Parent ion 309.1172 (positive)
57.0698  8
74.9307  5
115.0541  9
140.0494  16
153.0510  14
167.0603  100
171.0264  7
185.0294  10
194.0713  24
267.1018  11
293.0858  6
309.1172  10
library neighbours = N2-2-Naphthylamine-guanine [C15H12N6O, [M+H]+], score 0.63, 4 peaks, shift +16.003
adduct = [M+H]+
formula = C17H16N4S
smiles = CC(C)(C)c1nnc2sc(-c3cccc4ccccc34)nn12
instrument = Orbitrap ID-X
collision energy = NCE 45
